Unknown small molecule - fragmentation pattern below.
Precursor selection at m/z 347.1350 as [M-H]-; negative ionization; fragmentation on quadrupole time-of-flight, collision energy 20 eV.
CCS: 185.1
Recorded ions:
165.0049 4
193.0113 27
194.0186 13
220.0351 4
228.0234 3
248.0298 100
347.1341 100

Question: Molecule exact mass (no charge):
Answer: 348.1420
Question: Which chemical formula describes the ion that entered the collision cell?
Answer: C17H20FN4OS-
Question: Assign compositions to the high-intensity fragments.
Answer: 248.0298 C11H7FN3OS-; 220.0351 C10H7FN3S-; 194.0186 C8H5FN3S-
Question: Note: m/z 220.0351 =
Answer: C10H7FN3S-
Question: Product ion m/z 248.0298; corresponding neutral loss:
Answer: C6H13N
Question: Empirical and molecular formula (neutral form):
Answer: C17H21FN4OS
Question: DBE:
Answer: 9
Question: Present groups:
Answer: amide, thioether, benzene ring, piperidine, aryl fluoride
Question: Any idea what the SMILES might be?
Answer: Fc1ccccc1-c1n[nH]c(SC(C)C(=O)N2CCC(C)CC2)n1
